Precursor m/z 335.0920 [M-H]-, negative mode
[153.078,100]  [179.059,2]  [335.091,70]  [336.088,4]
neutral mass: 336.0989
formula: C15H17ClN4O3
precursor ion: C15H16ClN4O3-
smiles: COc1ccc(Cl)cc1CC(=O)NC1CCOC1c1ncn[nH]1
name: 2-(5-chloro-2-methoxyphenyl)-N-[(2R,3S)-2-(1H-1,2,4-triazol-5-yl)oxolan-3-yl]acetamide
instrument: Bruker timsTOF Pro 2
collision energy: 20 eV
ccs: 180.3
